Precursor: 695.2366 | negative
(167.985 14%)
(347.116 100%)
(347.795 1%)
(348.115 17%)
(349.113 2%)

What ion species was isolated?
[2M-H]-
From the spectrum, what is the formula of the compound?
C14H19F3N4OS
Main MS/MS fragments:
347.116 C14H18F3N4OS-, 167.985 C3HF3N3S-
Best-matching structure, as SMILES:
O=C(Nc1nnc(C(F)(F)F)s1)NC1CCC2CCCCC2C1
Compound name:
1-(decahydronaphthalen-2-yl)-3-[5-(trifluoromethyl)-1,3,4-thiadiazol-2-yl]urea
Instrument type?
Bruker timsTOF Pro 2
Collision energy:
40 eV
Collision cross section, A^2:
256.8
